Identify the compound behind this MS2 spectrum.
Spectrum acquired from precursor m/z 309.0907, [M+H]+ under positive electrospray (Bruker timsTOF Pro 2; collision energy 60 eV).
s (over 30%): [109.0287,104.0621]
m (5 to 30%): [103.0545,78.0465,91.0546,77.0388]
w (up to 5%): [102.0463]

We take [M+H]+, so the intact neutral weighs 309.0907 - 1.0073 = 308.0834 Da.
Taking C14H16N2O4S from the 64 candidates at 10 ppm (+1.1 ppm error, RDBE 8).
The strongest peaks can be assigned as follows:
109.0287 C6H5O2+, loss of C8H12N2O2S
104.0621 C8H8+, loss of C6H9N2O4S
103.0545 C8H7+, loss of C6H10N2O4S
91.0546 C7H7+, loss of C7H10N2O4S; benzyl/tropylium
78.0465 C6H6+, loss of C8H11N2O4S
77.0388 C6H5+, loss of C8H12N2O4S; phenyl
Cleavage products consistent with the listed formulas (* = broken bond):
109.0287 *C(=O)c1ccoc1C
104.0621 *Cc1ccc(C*)cc1
103.0545 *Cc1ccc(C*)cc1
78.0465 *c1ccc(*)cc1
The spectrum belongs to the C14H16N2O4S compound O=S(N)(=O)Cc1ccc(CNC(=O)c2ccoc2C)cc1.
